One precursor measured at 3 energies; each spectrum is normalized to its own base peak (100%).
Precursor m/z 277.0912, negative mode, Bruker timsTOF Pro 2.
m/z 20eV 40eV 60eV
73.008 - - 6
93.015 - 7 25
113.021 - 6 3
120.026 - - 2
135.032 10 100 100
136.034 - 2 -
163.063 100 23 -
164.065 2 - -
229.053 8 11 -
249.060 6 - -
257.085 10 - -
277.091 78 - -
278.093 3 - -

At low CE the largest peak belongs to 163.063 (C7H7N4O-); by high CE, 135.032 (C5H3N4O-) is largest.
Adduct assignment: [M-H]-. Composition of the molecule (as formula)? C13H12F2N4O. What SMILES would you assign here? O=C(Nc1n[nH]c(C2CCC2)n1)c1cc(F)ccc1F.
